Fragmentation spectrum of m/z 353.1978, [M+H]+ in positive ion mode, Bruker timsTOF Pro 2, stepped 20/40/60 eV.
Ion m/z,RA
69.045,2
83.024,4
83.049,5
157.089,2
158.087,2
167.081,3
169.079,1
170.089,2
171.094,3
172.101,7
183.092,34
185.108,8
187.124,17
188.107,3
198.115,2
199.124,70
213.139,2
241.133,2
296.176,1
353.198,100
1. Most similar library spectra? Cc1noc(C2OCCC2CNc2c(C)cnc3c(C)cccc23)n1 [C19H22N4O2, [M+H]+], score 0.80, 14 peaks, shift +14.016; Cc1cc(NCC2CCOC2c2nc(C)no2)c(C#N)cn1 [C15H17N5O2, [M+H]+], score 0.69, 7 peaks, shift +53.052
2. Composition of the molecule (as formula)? C20H24N4O2
3. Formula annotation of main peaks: 199.124 C13H15N2+; 187.124 C12H15N2+; 185.108 C12H13N2+; 183.092 C12H11N2+; 172.101 C11H12N2+; 83.049 C5H7O+; 83.024 C3H3N2O+
4. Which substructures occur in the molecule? benzene ring, pyridine
5. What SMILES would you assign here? CCc1c(C)nc2ccccc2c1NCC1CCOC1c1nc(C)no1
